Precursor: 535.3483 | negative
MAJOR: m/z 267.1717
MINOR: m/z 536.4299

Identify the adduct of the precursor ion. [2M-H]-. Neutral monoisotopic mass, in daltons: 268.1787. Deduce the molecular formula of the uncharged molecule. C14H24N2O3. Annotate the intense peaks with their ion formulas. 267.1717 C14H23N2O3-. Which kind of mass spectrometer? Bruker timsTOF Pro 2. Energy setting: 20 eV. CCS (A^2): 230.2.
